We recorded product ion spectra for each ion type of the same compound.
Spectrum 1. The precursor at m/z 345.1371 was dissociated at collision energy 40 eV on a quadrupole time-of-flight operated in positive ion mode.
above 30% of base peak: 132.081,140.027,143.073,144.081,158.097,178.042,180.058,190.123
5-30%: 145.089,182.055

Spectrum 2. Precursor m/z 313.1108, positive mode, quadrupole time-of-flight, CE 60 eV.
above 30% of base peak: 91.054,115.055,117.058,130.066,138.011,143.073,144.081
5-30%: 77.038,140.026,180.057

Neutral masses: 344.1298 from 345.1371 as [M+H]+; 344.1297 from 313.1108 as [M+H-CH3OH]+.
- State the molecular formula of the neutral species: C19H21ClN2O2
- Product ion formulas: from the [M+H-CH3OH]+ precursor, 144.081 C10H10N+, 143.073 C10H9N+, 130.066 C9H8N+, 117.058 C8H7N+, 115.055 C9H7+
- Resolved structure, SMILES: c1ccc(Cl)c(N2CCCC(Nc3cccc(COC)c3)C2=O)c1
- What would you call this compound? 1-(2-chlorophenyl)-3-{[3-(methoxymethyl)phenyl]amino}piperidin-2-one
